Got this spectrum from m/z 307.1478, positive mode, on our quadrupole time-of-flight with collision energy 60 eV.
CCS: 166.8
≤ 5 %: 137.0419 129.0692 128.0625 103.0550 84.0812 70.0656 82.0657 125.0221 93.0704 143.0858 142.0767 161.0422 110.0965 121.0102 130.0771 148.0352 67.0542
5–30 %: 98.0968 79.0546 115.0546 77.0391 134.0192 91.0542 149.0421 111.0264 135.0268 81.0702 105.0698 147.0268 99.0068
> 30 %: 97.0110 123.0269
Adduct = [M+H]+
Formula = C16H22N2O2S
Smiles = CC(=O)NCC(=O)N1CCCCCC1C=Cc1cccs1
